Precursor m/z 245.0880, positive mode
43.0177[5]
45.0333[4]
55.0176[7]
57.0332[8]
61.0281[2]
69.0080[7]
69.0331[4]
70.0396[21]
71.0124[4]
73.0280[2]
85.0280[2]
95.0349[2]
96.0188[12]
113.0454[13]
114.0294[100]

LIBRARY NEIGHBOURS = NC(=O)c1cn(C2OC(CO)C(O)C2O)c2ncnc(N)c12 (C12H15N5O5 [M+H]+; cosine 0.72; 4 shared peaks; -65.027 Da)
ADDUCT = [M+H]+
FORMULA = C8H12N4O5
NEUTRAL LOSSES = C5H8O4 (an anhydropentose) to 113.0454
SMILES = NC(=O)c1ncn(C2OC(CO)C(O)C2O)n1
NAME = ribavirin
MAIN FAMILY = Trichocomaceae
INSTRUMENT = Orbitrap ID-X
COLLISION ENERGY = 60% (normalized)
